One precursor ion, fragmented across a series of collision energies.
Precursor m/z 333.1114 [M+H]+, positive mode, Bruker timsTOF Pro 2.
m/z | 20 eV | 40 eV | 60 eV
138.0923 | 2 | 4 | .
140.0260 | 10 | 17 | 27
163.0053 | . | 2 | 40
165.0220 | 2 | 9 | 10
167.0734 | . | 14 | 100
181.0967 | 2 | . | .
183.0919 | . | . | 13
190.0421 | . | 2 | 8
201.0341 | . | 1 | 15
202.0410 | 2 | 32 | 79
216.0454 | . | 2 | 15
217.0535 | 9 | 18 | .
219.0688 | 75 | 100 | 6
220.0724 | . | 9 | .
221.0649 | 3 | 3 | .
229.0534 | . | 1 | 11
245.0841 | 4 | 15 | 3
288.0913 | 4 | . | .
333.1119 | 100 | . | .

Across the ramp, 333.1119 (C16H18ClN4O2+) is the base peak at the low end and 167.0734 (C12H9N+) at the high end.
Fragments: 245.0841 C14H14ClN2+, 229.0534 C13H10ClN2+, 219.0688 C12H12ClN2+, 217.0535 C12H10ClN2+, 202.0410 C12H9ClN+, 183.0919 C12H11N2+, 167.0734 C12H9N+, 165.0220 C8H6ClN2+
Formula: C16H17ClN4O2
Smiles: CC1(C2CCN(c3c(Cl)cccc3C#N)CC2)NC(=O)NC1=O
Name: 3-chloro-2-[4-(4-methyl-2,5-dioxoimidazolidin-4-yl)piperidin-1-yl]benzonitrile
